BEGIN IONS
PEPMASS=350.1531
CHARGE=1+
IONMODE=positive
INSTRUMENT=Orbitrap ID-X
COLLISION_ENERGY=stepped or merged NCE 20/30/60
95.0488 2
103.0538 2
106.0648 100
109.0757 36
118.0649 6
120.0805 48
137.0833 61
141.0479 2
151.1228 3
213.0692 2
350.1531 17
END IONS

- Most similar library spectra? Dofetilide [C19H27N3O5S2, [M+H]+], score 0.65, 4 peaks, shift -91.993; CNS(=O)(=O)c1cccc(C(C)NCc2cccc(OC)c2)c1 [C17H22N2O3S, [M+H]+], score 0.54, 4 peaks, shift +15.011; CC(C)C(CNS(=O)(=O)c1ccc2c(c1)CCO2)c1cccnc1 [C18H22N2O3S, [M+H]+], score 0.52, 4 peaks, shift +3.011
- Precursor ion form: [M+H]+
- What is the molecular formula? C17H23N3O3S
- What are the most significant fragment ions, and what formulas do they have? 137.0833 C8H11NO+, 120.0805 C8H10N+, 106.0648 C7H8N+
- RDBE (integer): 8
- Annotated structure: Cn1cc(S(=O)(=O)N(CCO)c2ccccc2)c(C2CCCC2)n1
